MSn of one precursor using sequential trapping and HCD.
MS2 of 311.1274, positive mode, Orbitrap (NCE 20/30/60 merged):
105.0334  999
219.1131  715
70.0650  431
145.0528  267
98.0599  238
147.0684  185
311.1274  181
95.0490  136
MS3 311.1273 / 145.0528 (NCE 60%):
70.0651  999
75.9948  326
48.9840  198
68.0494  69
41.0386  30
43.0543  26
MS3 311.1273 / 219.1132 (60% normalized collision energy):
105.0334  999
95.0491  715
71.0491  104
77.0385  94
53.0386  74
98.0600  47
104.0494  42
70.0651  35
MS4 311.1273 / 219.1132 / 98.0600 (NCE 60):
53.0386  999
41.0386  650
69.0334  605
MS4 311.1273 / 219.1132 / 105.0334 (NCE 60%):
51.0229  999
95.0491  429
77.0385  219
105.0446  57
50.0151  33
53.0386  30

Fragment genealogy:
C14H20ClN4O2+, minus C8H10N2O2 gives C6H10ClN2+
C14H20ClN4O2+, minus C2H5ClN2 gives C12H15N2O2+, minus C7H7NO gives C5H8NO+
C14H20ClN4O2+, minus C2H5ClN2 gives C12H15N2O2+, minus C5H10N2O gives C7H5O+
1. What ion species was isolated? [M+H]+
2. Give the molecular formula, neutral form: C14H19ClN4O2
3. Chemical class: Benzenoids > Benzene and substituted derivatives > Benzoic acids and derivatives
4. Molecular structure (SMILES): NC(=O)C(CCCN=C(N)CCl)NC(=O)c1ccccc1
5. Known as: Cl-amidine
